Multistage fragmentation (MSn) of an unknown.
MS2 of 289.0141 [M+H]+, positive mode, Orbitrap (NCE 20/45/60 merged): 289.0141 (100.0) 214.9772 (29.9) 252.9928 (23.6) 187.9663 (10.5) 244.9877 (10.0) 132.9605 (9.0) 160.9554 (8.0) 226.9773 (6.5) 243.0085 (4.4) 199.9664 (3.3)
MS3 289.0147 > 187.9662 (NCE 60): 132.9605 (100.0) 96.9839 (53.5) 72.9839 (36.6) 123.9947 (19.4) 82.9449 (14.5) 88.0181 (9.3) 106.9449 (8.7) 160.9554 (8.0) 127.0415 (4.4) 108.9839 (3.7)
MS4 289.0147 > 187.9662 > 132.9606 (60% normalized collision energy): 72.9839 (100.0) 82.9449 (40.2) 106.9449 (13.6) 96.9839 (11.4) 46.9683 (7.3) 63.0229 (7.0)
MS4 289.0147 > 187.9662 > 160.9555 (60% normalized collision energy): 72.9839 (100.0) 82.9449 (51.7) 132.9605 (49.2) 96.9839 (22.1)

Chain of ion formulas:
C11H11Cl2N2O3+ -(C4H7NO2)-> C7H4Cl2NO+ -(C2HNO)-> C5H3Cl2+
C11H11Cl2N2O3+ -(C4H7NO2)-> C7H4Cl2NO+ -(CHN)-> C6H3Cl2O+
- Chemical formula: C11H10Cl2N2O3
- Connectivity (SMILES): C1C(O)C(O)CN1c1nc2cc(Cl)cc(Cl)c2o1
